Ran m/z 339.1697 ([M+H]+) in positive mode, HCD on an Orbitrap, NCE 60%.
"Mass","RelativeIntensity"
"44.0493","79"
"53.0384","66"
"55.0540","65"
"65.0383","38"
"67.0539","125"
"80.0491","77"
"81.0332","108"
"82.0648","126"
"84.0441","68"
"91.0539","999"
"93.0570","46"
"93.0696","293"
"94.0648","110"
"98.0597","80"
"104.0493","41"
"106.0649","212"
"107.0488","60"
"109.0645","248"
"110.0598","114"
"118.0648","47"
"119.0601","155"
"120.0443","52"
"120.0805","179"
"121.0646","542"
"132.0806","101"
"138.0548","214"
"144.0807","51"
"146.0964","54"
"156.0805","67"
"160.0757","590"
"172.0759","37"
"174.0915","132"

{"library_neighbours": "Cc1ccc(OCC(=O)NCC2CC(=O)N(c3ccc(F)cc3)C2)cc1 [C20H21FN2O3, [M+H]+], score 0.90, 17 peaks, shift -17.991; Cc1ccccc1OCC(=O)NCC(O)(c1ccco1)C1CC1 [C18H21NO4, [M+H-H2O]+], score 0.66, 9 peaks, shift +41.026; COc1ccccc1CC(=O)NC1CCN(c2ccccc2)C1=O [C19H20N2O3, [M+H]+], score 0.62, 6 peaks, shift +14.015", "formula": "C20H22N2O3", "precursor_ion": "C20H23N2O3+", "groups": "amide; lactam; benzene ring", "smiles": "Cc1ccccc1OCC(=O)NCC1CC(=O)N(c2ccccc2)C1"}
